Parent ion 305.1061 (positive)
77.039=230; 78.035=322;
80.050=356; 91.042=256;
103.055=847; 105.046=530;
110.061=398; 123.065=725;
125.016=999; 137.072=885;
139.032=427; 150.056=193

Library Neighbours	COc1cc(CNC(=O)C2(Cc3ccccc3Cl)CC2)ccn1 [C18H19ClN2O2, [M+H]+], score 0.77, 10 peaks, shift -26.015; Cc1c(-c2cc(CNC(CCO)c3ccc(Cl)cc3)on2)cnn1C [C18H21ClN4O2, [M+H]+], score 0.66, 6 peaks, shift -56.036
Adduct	[M+H]+
Formula	C16H17ClN2O2
Diagnostic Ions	125.016 = chlorobenzyl, 77.039 = phenyl
Smiles	COc1cc(CNC(=O)CCc2ccccc2Cl)ccn1
Instrument	Bruker timsTOF Pro 2
Collision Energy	60 eV
